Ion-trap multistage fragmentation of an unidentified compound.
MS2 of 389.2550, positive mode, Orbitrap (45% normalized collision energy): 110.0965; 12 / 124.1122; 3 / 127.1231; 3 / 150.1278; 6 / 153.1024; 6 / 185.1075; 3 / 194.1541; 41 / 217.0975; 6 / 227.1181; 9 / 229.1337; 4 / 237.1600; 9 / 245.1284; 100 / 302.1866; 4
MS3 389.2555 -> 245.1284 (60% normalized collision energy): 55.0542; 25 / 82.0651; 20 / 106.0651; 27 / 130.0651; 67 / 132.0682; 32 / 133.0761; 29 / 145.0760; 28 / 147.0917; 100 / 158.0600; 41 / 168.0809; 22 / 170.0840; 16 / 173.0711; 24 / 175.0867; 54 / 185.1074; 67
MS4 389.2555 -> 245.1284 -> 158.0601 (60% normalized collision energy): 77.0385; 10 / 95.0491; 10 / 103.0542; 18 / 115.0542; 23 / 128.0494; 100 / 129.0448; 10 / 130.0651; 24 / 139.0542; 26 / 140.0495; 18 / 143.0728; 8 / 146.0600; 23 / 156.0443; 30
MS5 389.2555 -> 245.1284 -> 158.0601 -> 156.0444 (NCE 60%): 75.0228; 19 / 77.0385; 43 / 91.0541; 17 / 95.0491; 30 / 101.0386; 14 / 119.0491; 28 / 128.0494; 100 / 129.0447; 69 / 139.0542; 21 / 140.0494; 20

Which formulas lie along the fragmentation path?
C21H33N4O3+ -(C7H16N2O)-> C14H17N2O2+ -(C4H9NO)-> C10H8NO+ -(H2)-> C10H6NO+
How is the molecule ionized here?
[M+H]+
Top-ranked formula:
C21H32N4O3
What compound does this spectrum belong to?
4-ACETAMIDO-N-[3-(MORPHOLIN-4-YL)PROPYL]-2-(PIPERIDIN-1-YL)BENZAMIDE
Proposed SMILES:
C1COCCN1CCCNC(=O)c1ccc(NC(C)=O)cc1N1CCCCC1
